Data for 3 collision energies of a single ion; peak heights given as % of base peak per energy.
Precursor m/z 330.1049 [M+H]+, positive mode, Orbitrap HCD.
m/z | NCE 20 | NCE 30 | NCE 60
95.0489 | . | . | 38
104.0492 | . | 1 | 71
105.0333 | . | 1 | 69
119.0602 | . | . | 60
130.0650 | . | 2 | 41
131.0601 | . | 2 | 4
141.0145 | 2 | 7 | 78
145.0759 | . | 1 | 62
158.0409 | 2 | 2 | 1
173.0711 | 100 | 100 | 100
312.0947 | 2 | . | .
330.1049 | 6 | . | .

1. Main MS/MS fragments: 173.0711 C10H9N2O+, 145.0759 C9H9N2+, 141.0145 C7H3F2O+, 119.0602 C7H7N2+, 105.0333 C7H5O+
2. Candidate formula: C17H13F2N3O2
3. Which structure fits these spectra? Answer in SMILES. O=C(NCCc1nnc(-c2ccccc2)o1)c1ccc(F)c(F)c1
